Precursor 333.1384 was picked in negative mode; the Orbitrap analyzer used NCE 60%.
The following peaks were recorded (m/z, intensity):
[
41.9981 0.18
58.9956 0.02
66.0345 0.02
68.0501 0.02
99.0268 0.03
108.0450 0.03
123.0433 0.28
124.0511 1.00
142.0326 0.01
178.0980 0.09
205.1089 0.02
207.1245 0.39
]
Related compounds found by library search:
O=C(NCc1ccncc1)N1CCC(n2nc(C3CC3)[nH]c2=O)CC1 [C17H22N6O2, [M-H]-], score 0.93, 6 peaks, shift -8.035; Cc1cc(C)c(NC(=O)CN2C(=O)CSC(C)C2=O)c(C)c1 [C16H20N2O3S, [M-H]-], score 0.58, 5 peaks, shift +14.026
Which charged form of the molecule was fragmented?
[M-H]-
So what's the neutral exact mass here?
334.1463
Write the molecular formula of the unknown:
C16H22N4O2S
Fragment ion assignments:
207.1245 C10H15N4O-; 178.0980 C9H12N3O-; 124.0511 C5H6N3O-; 123.0433 C5H5N3O-; 41.9981 CNO-
Substructure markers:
41.9981 = cyanate
IHD?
8
Groups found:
amide, thioether, piperidine
Identify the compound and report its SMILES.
O=C(N1CCC(n2nc(C3CC3)[nH]c2=O)CC1)C12CSC(C1)C2
